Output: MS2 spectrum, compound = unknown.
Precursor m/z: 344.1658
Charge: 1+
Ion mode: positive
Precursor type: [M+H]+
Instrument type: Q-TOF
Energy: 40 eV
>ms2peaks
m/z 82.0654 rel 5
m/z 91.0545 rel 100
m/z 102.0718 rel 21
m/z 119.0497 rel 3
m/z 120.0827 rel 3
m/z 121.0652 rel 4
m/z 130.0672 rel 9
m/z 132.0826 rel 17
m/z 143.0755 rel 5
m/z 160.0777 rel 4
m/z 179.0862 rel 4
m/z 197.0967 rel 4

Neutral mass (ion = [M+H]+): 344.1658 - 1.0073 = 343.1585 Da.
Of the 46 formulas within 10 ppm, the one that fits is C20H22FNO3 (+0.4 ppm, RDBE 10).
Which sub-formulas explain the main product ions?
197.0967 C14H13O+, loss of C6H10FNO2
160.0777 C7H11FNO2+, loss of C13H12O
143.0755 C7H10FNO+, loss of C13H13O2
132.0826 C6H11FNO+, loss of C14H12O2
130.0672 C6H9FNO+, loss of C14H14O2
121.0652 C8H9O+, loss of C12H14FNO2
102.0718 C5H9FN+, loss of C15H14O3
91.0545 C7H7+, loss of C13H16FNO3; benzyl/tropylium
82.0654 C5H8N+, loss of C15H15FO3
Substructures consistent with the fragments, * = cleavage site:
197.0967 *COc1ccccc1Cc1ccccc1
160.0777 *CC(=O)N1CC(F)CC1CO
143.0755 *CC(=O)N1CC(F)CC1C*
121.0652 *COc1ccccc1C*
The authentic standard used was 2-(2-benzylphenoxy)-1-[(2S,4S)-4-fluoro-2-(hydroxymethyl)pyrrolidin-1-yl]ethan-1-one, C20H22FNO3, SMILES O=C(COc1ccccc1Cc1ccccc1)N1CC(F)CC1CO.
